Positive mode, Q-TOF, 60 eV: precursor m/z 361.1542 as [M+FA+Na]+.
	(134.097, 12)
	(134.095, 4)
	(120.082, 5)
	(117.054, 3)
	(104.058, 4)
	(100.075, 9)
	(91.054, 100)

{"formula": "C16H21FN2O2", "fragments": "100.075 C5H10NO+, 91.054 C7H7+", "name": "3-cyclopropyl-1-[(3-fluorophenyl)methyl]-1-[(oxolan-2-yl)methyl]urea", "smiles": "O=C(NC1CC1)N(Cc1cccc(F)c1)CC1CCCO1"}
